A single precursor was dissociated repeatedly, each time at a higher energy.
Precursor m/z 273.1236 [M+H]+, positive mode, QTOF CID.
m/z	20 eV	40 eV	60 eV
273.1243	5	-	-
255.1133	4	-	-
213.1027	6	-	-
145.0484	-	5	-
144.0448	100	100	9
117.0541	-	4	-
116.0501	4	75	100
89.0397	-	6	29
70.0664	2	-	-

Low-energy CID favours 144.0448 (C9H6NO+), whereas high-energy CID favours 116.0501 (C8H6N+).
1. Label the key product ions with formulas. 144.0448 C9H6NO+; 116.0501 C8H6N+
2. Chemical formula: C15H16N2O3
3. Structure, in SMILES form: O=C(O)CC1CCCN1C(=O)c1cccc2cc[nH]c12
